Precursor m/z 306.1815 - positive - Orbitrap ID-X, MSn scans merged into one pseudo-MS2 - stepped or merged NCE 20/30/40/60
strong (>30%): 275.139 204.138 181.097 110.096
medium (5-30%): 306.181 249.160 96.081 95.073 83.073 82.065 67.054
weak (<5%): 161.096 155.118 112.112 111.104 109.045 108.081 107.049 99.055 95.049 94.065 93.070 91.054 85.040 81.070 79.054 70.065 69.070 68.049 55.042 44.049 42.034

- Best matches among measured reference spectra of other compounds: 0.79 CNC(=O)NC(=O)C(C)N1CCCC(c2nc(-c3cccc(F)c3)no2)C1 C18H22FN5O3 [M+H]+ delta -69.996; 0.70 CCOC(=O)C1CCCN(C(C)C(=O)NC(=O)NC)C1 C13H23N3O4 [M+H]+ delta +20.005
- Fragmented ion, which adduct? [M+H]+
- Molecular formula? C16H23N3O3
- Best-matching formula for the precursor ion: C16H24N3O3+
- Determine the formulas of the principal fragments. 275.139 C15H19N2O3+, 204.138 C13H18NO+, 181.097 C9H13N2O2+
- What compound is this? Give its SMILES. CNC(=O)NC(=O)CN1CCC(COc2ccccc2)CC1
